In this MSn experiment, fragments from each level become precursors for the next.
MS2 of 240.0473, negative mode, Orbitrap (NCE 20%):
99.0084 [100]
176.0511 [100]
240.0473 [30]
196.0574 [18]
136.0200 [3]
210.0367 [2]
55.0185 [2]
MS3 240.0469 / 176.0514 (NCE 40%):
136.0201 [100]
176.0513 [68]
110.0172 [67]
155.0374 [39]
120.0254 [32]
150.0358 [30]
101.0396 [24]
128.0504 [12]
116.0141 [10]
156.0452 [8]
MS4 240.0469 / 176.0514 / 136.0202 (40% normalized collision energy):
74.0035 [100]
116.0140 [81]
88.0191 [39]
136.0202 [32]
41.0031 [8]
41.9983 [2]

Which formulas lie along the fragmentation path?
C11H8F2NO3-, minus CHFO2 gives C10H7FNO-, minus C3H4 gives C7H3FNO-
- Adduct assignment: [M-H]-
- Give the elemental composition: C11H9F2NO3
- Compound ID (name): 1-(2,6-difluorophenyl)-5-oxopyrrolidine-3-carboxylic acid
- Write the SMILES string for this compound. O=C(O)C1CC(=O)N(c2c(F)cccc2F)C1
